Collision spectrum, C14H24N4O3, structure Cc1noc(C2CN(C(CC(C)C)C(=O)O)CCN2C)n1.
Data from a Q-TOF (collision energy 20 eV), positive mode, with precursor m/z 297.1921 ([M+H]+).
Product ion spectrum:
strong (>30%): 213.160 98.085
medium (5-30%): 169.171
weak (<5%): 297.193
CCS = 169.3
